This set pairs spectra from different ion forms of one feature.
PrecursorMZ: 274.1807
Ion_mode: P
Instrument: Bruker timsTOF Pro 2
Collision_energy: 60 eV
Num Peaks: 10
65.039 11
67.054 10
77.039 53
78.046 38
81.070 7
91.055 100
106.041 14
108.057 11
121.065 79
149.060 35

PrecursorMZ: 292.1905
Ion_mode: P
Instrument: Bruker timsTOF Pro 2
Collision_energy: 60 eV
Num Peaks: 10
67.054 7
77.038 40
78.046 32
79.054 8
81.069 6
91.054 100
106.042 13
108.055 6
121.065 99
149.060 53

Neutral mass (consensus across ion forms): 291.1840 from 274.1807 as [M+H-H2O]+; 291.1832 from 292.1905 as [M+H]+
1. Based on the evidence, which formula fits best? C17H25NO3
2. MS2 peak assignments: from the [M+H-H2O]+ precursor, 149.060 C9H9O2+; 121.065 C8H9O+; 91.055 C7H7+; 78.046 C6H6+; 77.039 C6H5+
3. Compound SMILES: COc1ccc(C(=O)NCC2(O)CCCCCC2)c(C)c1
